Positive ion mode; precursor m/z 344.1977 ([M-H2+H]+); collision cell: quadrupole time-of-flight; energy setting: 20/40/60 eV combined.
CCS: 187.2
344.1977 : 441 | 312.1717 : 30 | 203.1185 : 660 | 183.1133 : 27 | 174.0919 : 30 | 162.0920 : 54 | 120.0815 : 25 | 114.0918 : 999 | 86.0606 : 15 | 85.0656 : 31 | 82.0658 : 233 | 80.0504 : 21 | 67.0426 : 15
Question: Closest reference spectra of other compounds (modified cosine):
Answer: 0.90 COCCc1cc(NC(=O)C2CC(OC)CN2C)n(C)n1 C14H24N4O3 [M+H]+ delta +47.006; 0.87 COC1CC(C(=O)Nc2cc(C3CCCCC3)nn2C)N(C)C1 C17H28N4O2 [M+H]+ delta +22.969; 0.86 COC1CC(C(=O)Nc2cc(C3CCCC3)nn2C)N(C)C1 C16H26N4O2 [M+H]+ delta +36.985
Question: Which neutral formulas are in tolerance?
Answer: C16H28FN3O4 (-0.9 ppm), C11H29ClFN7O2 (+1.6 ppm), C19H27N3O3 (+2.4 ppm), C24H27NO (-9.2 ppm); 26 CHNOPSFCl formulas within 10 ppm
Question: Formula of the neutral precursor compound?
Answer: C19H27N3O3
Question: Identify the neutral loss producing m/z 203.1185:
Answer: C7H11NO2
Question: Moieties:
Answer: amide, lactam, methoxy, tertiary amine, benzene ring, pyrrolidine
Question: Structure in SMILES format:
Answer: COCC1(C(=O)NC)CCCN1Cc1ccc2c(c1)CCC(=O)N2C
